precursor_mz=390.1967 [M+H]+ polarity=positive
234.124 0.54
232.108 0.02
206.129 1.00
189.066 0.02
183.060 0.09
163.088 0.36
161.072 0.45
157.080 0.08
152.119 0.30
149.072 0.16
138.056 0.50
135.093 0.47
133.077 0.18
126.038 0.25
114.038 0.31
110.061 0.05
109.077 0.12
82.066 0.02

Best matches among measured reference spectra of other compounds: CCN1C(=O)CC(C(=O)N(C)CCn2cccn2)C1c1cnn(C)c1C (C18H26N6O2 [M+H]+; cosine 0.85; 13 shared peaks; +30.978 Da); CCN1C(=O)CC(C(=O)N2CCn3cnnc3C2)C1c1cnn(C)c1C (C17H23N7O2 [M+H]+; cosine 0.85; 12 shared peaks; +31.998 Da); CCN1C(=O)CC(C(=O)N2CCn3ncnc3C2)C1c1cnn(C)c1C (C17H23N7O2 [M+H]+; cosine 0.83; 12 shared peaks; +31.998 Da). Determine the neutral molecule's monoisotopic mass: 389.1885. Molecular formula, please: C19H27N5O2S. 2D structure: CCN1C(=O)CC(C(=O)N(C)CCc2ncc(C)s2)C1c1cnn(C)c1C. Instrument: Bruker timsTOF Pro 2. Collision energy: 40 eV. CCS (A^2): 193.9.
